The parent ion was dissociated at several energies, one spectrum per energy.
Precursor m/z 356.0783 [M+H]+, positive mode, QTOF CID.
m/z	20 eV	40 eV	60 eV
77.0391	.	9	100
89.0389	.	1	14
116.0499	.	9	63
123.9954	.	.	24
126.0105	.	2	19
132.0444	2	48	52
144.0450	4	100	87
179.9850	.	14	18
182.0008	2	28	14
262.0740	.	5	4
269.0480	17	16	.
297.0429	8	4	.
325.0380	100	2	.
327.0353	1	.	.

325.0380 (C17H10ClN2O3+) dominates at low energy and 77.0391 (C6H5+) at high energy.
1. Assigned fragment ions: 325.0380 C17H10ClN2O3+; 269.0480 C15H10ClN2O+; 182.0008 C8H5ClNO2+; 179.9850 C8H3ClNO2+; 144.0450 C9H6NO+; 132.0444 C8H6NO+; 126.0105 C6H5ClN+; 123.9954 C6H3ClN+
2. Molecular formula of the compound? C18H14ClN3O3
3. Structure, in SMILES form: CNC(=O)c1ccc(Cl)cc1NC(=O)c1cc(-c2ccccc2)no1
